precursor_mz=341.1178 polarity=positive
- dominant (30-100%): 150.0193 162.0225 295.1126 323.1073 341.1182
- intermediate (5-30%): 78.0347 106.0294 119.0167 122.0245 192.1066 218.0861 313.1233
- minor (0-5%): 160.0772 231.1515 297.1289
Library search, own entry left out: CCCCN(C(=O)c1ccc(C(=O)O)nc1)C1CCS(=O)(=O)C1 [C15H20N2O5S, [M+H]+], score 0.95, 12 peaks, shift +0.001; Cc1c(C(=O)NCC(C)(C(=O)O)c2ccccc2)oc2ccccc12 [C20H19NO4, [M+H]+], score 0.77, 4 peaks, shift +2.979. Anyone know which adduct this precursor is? [M+K]+. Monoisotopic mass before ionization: 302.1543. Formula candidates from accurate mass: C16H19FN4O (+1.2 ppm), C13H20F2N4O2 (-2.6 ppm), C11H22N6O2S (+7.1 ppm), C10H24ClFN4O3 (+8.4 ppm), C18H22O4 (+9.4 ppm); 25 CHNOPSFCl formulas within 10 ppm. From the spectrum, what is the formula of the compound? C16H19FN4O. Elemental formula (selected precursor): C16H19FKN4O+. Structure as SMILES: Cc1c(NC2CCCN(c3ccccc3F)C2=O)cnn1C. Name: 3-[(1,5-dimethyl-1H-pyrazol-4-yl)amino]-1-(2-fluorophenyl)piperidin-2-one. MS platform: Bruker timsTOF Pro 2. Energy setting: stepped 20/40/60 eV. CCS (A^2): 182.2.
